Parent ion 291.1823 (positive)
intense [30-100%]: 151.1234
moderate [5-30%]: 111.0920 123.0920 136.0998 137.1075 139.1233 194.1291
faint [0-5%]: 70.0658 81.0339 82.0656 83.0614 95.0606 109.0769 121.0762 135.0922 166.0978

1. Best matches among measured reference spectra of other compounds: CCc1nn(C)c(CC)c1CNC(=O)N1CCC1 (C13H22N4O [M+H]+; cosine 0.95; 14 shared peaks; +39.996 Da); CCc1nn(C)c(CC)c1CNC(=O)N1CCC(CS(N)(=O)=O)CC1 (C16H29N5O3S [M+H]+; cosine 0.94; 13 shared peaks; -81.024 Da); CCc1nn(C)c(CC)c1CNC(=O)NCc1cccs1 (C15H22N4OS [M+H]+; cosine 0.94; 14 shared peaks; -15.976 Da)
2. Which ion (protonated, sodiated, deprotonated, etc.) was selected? [M+H]+
3. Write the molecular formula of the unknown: C15H22N4O2
4. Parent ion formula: C15H23N4O2+
5. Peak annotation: 194.1291 C10H16N3O+, 151.1234 C9H15N2+, 139.1233 C8H15N2+, 137.1075 C8H13N2+, 136.0998 C8H12N2+, 135.0922 C8H11N2+, 123.0920 C7H11N2+, 111.0920 C6H11N2+
6. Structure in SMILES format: CCc1nn(C)c(CC)c1CNC(=O)NCc1ccco1
7. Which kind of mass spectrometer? Bruker timsTOF Pro 2
8. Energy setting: 40 eV
9. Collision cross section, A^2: 172.3
